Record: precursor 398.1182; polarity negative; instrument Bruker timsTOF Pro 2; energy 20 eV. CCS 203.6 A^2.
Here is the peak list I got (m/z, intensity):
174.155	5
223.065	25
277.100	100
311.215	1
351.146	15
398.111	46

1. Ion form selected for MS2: [M-H]-
2. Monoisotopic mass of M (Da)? 399.1253
3. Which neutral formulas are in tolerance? C20H21N3O4S (+0.5 ppm), C14H27Cl2N5O2S (-1.9 ppm), C12H26Cl2F3N5S (+4.2 ppm); 147 CHNOPSFCl formulas within 10 ppm
4. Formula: C20H21N3O4S
5. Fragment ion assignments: 277.100 C17H13N2O2-; 223.065 C14H9NO2-
6. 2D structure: CCS(=O)(=O)N1CC(CNC(=O)c2cc(-c3ccco3)nc3ccccc23)C1
